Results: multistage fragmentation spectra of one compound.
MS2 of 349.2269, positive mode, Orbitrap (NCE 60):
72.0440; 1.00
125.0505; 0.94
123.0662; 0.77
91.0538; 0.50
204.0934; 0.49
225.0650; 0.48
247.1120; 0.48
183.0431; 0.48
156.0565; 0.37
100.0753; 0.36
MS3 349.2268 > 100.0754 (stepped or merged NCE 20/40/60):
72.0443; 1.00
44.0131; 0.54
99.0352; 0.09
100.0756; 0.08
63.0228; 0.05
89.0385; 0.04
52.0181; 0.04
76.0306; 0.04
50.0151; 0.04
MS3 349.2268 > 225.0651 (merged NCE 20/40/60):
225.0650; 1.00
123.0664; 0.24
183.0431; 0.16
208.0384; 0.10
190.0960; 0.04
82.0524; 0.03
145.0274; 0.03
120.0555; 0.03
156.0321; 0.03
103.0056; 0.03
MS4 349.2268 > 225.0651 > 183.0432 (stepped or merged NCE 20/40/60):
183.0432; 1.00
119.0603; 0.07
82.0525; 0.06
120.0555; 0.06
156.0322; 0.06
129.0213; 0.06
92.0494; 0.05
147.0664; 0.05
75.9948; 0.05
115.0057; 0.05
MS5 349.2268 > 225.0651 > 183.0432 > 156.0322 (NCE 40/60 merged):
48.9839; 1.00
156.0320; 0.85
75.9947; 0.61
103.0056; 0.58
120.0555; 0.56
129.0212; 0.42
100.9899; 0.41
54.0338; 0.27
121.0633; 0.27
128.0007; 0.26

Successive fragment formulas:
C23H29N2O+ -(C18H19N)-> C5H10NO+
How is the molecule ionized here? [M+H]+. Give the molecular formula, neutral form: C23H28N2O. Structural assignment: CCN(CC)C(=O)c1ccc(C(=C2CCNCC2)c2ccccc2)cc1.
